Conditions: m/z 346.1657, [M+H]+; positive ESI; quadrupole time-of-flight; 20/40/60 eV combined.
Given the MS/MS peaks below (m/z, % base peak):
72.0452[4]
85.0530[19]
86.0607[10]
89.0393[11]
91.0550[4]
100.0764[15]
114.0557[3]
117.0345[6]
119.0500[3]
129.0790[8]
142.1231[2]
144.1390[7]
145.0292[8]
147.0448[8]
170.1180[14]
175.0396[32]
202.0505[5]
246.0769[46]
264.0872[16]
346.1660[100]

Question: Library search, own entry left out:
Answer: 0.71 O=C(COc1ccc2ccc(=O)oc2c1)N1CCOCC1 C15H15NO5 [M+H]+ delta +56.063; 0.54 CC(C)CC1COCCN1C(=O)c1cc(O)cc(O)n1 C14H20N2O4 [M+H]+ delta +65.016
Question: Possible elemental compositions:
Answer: C10H25FN5O5P (+2.0 ppm), C19H23NO5 (+2.3 ppm), C23H23NS (+9.6 ppm); 48 CHNOPSFCl formulas within 10 ppm
Question: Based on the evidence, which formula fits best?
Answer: C19H23NO5
Question: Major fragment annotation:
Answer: 264.0872 C13H14NO5+; 246.0769 C13H12NO4+; 175.0396 C10H7O3+; 170.1180 C9H16NO2+; 145.0292 C9H5O2+; 100.0764 C5H10NO+; 86.0607 C4H8NO+; 85.0530 C4H7NO+
Question: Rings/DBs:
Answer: 9
Question: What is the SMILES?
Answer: CC(C)CC1COCCN1C(=O)COc1ccc2ccc(=O)oc2c1
